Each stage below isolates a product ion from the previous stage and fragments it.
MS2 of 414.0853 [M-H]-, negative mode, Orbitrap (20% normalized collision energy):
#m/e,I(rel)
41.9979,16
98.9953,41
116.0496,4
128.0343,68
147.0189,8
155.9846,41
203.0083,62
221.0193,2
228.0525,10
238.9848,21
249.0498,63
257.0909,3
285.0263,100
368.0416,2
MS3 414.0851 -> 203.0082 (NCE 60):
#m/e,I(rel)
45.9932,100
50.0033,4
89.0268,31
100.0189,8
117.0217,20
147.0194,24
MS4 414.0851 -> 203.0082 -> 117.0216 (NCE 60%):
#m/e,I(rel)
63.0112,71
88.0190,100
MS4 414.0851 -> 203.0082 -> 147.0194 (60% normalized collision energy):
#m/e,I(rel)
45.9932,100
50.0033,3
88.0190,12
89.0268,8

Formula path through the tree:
C20H17ClN3O5- -(C11H14ClNO)-> C9H3N2O4- -(C2NO3)-> C7H3NO-
C20H17ClN3O5- -(C11H14ClNO)-> C9H3N2O4- -(C2O2)-> C7H3N2O2-
Give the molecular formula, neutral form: C20H18ClN3O5. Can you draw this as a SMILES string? CCOC(=O)C(Cc1c[nH]c2ccccc12)NC(=O)c1ccc([N+](=O)[O-])cc1Cl.
